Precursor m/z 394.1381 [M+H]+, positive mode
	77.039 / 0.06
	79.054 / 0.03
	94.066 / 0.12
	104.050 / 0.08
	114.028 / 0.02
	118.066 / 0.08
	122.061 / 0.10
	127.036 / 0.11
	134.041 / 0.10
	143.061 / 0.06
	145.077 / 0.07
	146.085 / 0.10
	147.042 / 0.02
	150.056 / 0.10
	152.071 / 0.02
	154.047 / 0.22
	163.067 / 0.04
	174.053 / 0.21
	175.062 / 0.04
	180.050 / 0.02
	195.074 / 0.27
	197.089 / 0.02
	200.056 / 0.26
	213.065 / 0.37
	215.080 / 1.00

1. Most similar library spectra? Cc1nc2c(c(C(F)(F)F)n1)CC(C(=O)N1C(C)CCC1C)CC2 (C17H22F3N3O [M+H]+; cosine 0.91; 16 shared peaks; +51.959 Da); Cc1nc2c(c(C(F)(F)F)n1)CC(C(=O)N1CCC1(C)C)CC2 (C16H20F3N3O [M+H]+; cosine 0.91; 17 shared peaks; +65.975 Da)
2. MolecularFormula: C19H18F3N3O3
3. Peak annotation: 215.080 C10H10F3N2+; 213.065 C10H8F3N2+; 200.056 C9H7F3N2+; 174.053 C8H7F3N+; 94.066 C6H8N+
4. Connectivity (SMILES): c12nc(C)nc(C(F)(F)F)c1CC(C(=O)Nc1cc3c(cc1C)OCO3)CC2
5. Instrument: Bruker timsTOF Pro 2
6. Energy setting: 60 eV
7. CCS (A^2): 190.7
